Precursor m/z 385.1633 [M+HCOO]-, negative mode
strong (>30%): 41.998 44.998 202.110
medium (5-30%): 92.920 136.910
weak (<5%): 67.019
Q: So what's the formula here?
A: C17H20N6O2
Q: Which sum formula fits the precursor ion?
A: C18H21N6O4-
Q: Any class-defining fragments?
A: 41.998 = cyanate
Q: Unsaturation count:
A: 11
Q: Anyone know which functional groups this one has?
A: amide; furan; pyrazole; pyrimidine
Q: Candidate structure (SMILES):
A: Cc1cc(C)n(-c2cc(NCCNC(=O)c3ccco3)nc(C)n2)n1
Q: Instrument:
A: Orbitrap ID-X
Q: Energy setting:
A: NCE 60
